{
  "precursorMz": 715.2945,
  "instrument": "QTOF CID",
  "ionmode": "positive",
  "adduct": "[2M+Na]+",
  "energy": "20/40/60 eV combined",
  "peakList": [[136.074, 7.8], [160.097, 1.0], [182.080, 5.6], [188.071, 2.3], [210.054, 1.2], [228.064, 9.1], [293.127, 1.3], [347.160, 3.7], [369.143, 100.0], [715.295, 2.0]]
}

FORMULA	C18H22N2O5
FRAGMENTS	369.143 C18H22N2NaO5+; 228.064 C11H11NNaO3+; 136.074 C6H11NNaO+
SMILES	COCC1(C(=O)O)CCCN1C(=O)CN1C(=O)CCc2ccccc21
NAME	2-(methoxymethyl)-1-[2-(2-oxo-1,2,3,4-tetrahydroquinolin-1-yl)acetyl]pyrrolidine-2-carboxylic acid
